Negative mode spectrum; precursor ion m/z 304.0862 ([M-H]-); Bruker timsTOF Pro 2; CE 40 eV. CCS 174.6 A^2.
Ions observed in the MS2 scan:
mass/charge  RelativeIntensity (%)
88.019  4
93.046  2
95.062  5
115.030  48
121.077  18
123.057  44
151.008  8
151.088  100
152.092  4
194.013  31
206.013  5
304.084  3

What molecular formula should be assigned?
C15H16ClN3O2
What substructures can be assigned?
aniline nitrogen; benzene ring; aryl chloride
Structure, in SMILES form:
Clc1cccc(-c2noc(NC3CCOC3C3CC3)n2)c1
Name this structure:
3-(3-chlorophenyl)-N-(2-cyclopropyloxolan-3-yl)-1,2,4-oxadiazol-5-amine
